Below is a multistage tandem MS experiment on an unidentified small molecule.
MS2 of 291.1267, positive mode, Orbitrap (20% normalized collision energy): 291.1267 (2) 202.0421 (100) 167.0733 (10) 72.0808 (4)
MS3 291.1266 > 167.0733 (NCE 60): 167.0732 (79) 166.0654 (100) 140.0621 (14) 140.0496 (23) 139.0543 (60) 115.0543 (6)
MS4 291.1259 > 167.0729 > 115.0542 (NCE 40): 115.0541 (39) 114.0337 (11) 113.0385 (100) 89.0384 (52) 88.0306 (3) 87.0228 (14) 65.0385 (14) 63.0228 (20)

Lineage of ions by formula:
C16H20ClN2O+ -(C4H11ClNO)-> C12H9N+
What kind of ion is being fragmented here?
[M+H]+
Provide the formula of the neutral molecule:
C16H19ClN2O
Identify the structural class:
Benzenoids > Benzene and substituted derivatives > Benzylethers
SMILES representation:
CN(C)CCOC(c1ccc(Cl)cc1)c1ccccn1
Which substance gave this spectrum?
carbinoxamine
